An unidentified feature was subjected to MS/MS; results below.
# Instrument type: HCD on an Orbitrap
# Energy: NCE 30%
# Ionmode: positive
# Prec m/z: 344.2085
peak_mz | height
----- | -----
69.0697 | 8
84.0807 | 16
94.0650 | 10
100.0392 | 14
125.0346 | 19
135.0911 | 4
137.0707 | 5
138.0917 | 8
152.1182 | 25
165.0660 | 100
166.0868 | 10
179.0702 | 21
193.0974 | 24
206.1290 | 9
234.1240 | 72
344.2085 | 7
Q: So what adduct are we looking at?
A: [M+H]+
Q: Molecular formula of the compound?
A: C18H25N5O2
Q: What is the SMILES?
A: O=C(CCc1nc(C2CCCC2)no1)N1CCC(n2cccn2)CC1
